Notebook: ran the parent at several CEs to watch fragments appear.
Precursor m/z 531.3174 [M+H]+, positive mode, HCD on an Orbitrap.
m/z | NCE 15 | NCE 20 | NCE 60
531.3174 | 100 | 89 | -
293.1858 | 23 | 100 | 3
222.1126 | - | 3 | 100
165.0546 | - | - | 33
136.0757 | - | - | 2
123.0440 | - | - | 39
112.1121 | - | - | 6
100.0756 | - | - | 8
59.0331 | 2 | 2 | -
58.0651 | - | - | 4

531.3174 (C28H43N4O6+) is most intense at low collision energy but is overtaken by 222.1126 (C12H16NO3+) at high collision energy.
FORMULA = C28H42N4O6
SMILES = O=C(CCc1ccc(O)c(O)c1)NCCCNCCCCNCCCNC(=O)CCc1ccc(O)c(O)c1
NAME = Kukoamine A
